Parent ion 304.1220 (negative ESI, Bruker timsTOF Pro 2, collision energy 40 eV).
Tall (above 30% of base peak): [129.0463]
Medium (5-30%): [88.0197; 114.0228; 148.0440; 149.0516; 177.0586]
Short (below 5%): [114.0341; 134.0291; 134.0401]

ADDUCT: [M-H]-
PRECURSOR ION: C14H15FN5O2-
FRAGMENTS: 177.0586 C8H6FN4-; 134.0401 C8H5FN-
FORMULA: C14H16FN5O2
RDBE: 9
SMILES: C1OCCCC1NC(=O)c1ccc(-n2nnnc2C)cc1F
NAME: 2-fluoro-4-(5-methyl-1H-1,2,3,4-tetrazol-1-yl)-N-(oxan-3-yl)benzamide
